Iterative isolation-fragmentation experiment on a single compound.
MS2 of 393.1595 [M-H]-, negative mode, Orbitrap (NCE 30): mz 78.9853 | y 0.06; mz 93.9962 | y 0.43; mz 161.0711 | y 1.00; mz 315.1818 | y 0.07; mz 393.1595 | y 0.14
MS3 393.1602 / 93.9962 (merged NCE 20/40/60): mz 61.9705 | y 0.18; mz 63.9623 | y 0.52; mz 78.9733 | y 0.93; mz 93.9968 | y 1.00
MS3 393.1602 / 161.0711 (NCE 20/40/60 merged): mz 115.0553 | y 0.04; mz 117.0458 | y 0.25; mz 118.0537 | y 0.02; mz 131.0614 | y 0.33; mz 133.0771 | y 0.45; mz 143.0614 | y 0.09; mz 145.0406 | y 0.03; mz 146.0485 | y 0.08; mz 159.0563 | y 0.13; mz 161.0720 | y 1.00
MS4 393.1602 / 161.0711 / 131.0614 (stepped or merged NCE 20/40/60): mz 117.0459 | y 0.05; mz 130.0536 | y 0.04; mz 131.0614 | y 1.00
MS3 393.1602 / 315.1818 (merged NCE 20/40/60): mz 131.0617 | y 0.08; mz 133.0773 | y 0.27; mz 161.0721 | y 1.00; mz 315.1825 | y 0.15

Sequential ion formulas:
C18H25N4O4S-, minus C17H21N3O2 gives CH4NO2S-
C18H25N4O4S-, minus C9H16N2O3S gives C9H9N2O-, minus CH2O gives C8H7N2-
C18H25N4O4S-, minus CH2O2S gives C17H23N4O2-
Q: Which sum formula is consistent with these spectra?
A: C18H26N4O4S
Q: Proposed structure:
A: Cc1nn(CCNC(=O)C2CCN(S(C)(=O)=O)CC2)c(C)c1-c1ccco1
